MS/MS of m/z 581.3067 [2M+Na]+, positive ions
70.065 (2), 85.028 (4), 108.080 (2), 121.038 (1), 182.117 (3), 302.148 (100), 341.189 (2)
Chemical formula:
C14H21N3O3
Identify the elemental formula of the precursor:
C28H42N6NaO6+
Substructure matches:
amide; pyrrolidine
Give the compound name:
3-[1-(2-ethoxycyclopropanecarbonyl)pyrrolidin-2-yl]-5-ethyl-1,2,4-oxadiazole
Structure, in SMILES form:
CCOC1CC1C(=O)N1CCCC1c1noc(CC)n1
Which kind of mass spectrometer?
Bruker timsTOF Pro 2
Collision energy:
stepped 20/40/60 eV
Collision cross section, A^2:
245.1
